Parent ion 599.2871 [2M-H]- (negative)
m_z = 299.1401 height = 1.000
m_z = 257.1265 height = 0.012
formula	C17H20N2O3
precursor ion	C34H39N4O6-
fragments	299.1401 C17H19N2O3-
instrument	Bruker timsTOF Pro 2
collision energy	40 eV
ccs	240.1
